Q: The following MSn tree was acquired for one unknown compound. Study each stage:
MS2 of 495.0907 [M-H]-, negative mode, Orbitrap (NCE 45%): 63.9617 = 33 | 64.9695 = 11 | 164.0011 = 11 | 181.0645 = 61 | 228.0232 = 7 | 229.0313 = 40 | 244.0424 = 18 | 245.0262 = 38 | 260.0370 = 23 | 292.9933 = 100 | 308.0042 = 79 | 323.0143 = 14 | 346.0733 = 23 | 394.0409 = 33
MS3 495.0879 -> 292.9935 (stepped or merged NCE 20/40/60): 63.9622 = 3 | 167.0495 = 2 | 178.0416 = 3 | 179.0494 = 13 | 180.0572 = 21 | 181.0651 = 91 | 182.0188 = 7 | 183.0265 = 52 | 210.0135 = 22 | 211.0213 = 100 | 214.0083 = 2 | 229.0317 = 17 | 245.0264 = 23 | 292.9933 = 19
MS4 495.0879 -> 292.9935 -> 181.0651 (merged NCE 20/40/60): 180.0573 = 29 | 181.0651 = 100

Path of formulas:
C21H23N2O8S2- -(C8H14N2O4)-> C13H9O4S2-
Q: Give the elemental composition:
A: C21H24N2O8S2
Q: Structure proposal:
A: CCC(NS(=O)(=O)c1ccc2c(c1)Cc1cc(S(=O)(=O)NC(CC)C(=O)O)ccc1-2)C(=O)O
